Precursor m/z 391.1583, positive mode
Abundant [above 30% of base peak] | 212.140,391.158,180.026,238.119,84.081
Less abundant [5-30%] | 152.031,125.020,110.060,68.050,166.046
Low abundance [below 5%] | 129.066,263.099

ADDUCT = [M+H]+
CANDIDATE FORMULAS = C19H20F2N4O3 (+1.7 ppm), C12H31N4O4PS2 (-3.6 ppm), C22H19FN4O2 (+4.7 ppm); 124 CHNOPSFCl formulas within 10 ppm
FORMULA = C19H20F2N4O3
PRECURSOR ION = C19H21F2N4O3+
GROUPS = amide, secondary amine, carbamate, benzene ring, indole, piperidine, pyrrolidine
SMILES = O=C(c1cc2c(F)c(F)ccc2[nH]1)N1CCC(N2C(=O)OC3CNCC32)CC1
INSTRUMENT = Bruker timsTOF Pro 2
COLLISION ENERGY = 20/40/60 eV combined
CCS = 189.3
